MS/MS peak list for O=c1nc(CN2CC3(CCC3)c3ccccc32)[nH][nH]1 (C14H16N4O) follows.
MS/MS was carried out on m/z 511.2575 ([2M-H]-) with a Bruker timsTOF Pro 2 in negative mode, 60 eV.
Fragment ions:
ProductMz | 130.066 | 158.098 | 227.093
rel_int | 0.18 | 0.16 | 1.00
assignment | C9H8N- | C11H12N- | C12H11N4O-
Collision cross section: 234.5
